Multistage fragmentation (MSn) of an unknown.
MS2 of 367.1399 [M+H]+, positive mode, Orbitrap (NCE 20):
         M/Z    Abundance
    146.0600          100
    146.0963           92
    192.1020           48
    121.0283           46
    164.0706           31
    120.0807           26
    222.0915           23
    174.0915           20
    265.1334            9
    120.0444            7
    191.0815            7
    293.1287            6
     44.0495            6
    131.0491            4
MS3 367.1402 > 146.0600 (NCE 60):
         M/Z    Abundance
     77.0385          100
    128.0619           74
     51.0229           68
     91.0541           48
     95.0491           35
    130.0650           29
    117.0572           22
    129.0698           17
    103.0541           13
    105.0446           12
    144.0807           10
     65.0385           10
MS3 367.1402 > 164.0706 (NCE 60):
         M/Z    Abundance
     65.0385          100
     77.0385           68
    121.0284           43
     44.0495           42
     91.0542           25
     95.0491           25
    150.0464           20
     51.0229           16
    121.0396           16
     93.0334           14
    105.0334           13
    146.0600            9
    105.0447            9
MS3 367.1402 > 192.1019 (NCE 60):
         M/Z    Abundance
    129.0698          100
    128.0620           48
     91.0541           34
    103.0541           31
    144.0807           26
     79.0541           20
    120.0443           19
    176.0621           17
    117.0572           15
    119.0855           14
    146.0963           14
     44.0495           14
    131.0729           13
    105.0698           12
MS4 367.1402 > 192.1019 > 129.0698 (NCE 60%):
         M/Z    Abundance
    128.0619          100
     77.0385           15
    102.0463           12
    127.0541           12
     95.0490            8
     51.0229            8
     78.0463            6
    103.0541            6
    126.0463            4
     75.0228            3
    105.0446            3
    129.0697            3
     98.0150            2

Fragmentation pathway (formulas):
C19H19N4O4+ -(C10H11N3O3)-> C9H8NO+
C19H19N4O4+ -(C10H9N3O2)-> C9H10NO2+
C19H19N4O4+ -(C8H5N3O2)-> C11H14NO2+
formula: C19H18N4O4
smiles: CC(C(=O)NC(Cc1ccccc1)C(=O)O)n1nnc2ccccc2c1=O
